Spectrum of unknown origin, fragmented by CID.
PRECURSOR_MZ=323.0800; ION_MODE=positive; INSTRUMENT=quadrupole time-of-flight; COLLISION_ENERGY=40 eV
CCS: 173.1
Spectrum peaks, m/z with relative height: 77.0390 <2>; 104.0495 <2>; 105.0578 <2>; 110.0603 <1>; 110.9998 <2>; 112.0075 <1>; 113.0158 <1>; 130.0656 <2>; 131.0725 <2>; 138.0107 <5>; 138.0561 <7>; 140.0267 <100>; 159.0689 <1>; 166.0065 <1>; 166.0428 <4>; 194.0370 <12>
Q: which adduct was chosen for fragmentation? [M+H]+
What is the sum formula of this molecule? C15H15ClN2O4
Which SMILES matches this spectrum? O=C(NC1(C(=O)O)CC1)C1CC(=O)N(c2ccc(Cl)cc2)C1
